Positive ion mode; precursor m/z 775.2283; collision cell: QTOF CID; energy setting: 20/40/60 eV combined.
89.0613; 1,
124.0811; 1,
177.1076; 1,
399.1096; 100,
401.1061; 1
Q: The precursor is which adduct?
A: [2M+Na]+
Q: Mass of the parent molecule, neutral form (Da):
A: 376.1205
Q: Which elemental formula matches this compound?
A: C17H20N4O4S
Q: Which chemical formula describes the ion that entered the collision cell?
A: C34H40N8NaO8S2+
Q: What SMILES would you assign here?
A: CNS(=O)(=O)c1cc(C(=O)Nc2ccc3c(c2)CCN3C(C)=O)n(C)c1
